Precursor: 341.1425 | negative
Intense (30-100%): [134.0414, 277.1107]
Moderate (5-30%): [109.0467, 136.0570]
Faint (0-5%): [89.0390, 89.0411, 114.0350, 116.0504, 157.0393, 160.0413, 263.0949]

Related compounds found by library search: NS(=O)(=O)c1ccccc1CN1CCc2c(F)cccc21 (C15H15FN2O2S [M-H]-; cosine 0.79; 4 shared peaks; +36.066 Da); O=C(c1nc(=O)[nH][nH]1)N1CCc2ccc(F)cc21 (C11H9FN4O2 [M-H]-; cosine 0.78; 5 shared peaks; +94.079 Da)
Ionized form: [M-H]-
State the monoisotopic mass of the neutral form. 342.1492
Possible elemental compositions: C18H19FN4O2 (+1.7 ppm), C16H24FN2O3P (-3.2 ppm), C10H18N10O4 (-4.3 ppm), C18H28ClO2P (-5.2 ppm); 55 CHNOPSFCl formulas within 10 ppm
Based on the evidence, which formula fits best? C18H19FN4O2
Precursor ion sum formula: C18H18FN4O2-
Can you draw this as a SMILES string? c1(NC(=O)C(=O)N2CCc3cccc(F)c32)cnc(C(C)(C)C)nc1
Which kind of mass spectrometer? Bruker timsTOF Pro 2
Energy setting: 60 eV
CCS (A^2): 191.2
